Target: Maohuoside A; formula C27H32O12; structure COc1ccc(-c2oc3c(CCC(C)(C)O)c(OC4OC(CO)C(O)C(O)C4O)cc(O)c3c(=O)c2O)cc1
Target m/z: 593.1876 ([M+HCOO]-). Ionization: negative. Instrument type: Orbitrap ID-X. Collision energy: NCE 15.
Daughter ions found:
385.1292 999 C21H21O7-
547.1822 638 C27H31O12-
